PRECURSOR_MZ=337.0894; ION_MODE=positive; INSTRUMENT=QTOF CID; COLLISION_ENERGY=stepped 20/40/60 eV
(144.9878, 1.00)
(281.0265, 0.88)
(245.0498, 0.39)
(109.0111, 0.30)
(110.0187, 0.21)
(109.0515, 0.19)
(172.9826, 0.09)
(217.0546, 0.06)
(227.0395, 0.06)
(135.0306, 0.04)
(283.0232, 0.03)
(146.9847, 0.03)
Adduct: [M+H]+
Candidate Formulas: C15H17ClN4OS (+2.9 ppm), C10H11F3N6O4 (+8.1 ppm), C8H22ClN4O4PS (+9.9 ppm); 99 CHNOPSFCl formulas within 10 ppm
Formula: C15H17ClN4OS
Fragments: 281.0265 C11H10ClN4OS+, 245.0498 C11H9N4OS+, 144.9878 C6H6ClS+, 110.0187 C6H6S+, 109.0111 C6H5S+
Rdbe: 9
Smiles: CC(C(=O)Nc1nn(C(C)(C)C)cc1C#N)c1ccc(Cl)s1
